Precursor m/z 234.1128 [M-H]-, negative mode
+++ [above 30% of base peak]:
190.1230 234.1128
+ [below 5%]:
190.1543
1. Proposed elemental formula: C13H17NO3
2. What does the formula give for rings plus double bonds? 6
3. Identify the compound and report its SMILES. CC(C)(C)CNC(=O)c1ccc(C(=O)O)cc1
4. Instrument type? Orbitrap ID-X
5. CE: 20% (normalized)
